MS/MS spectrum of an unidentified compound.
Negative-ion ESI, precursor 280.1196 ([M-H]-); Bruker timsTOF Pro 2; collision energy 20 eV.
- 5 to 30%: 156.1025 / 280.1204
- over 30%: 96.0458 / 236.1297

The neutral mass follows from [M-H]- as 280.1196 + 1.0073 = 281.1269 Da.
My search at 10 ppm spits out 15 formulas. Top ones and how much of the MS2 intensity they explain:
C14H19NO5 +2.0 ppm, 100%
C11H20FNO6 -2.1 ppm, 100%
C9H20ClN5O3 +5.0 ppm, 100%
C8H20N5O4P +5.6 ppm, 100%
Coverage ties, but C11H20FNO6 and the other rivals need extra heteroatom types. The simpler C14H19NO5 is right (+2.0 ppm; RDBE 6).
Fragment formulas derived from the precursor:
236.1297 C13H18NO3-, loss of carbon dioxide (CO2)
156.1025 C8H14NO2-, loss of C6H4O3
96.0458 C5H6NO-, loss of C9H12O4
Matched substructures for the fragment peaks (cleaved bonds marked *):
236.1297 *c1ccc(CNC(=O)CCC2CCC(C)O2)o1
156.1025 *NC(=O)CCC1CCC(C)O1
96.0458 *NCc1ccc(*)o1
Candidate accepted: CC1CCC(CCC(=O)NCc2ccc(C(=O)O)o2)O1, C14H19NO5.
